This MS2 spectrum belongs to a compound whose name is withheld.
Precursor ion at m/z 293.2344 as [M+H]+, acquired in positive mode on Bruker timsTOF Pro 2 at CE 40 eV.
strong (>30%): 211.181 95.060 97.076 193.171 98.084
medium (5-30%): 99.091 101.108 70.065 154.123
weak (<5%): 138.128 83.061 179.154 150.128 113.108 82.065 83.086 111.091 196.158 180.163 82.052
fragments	211.181 C12H23N2O+; 193.171 C12H21N2+; 101.108 C5H13N2+; 99.091 C5H11N2+; 98.084 C5H10N2+; 97.076 C5H9N2+; 95.060 C5H7N2+; 70.065 C4H8N+
formula	C16H28N4O
rdbe	5
groups	alcohol, tertiary amine, piperazine, imidazole
name	1-({4-[(1-methyl-1H-imidazol-2-yl)methyl]piperazin-1-yl}methyl)cyclohexan-1-ol
smiles	C1CCC(O)(CN2CCN(Cc3nccn3C)CC2)CC1
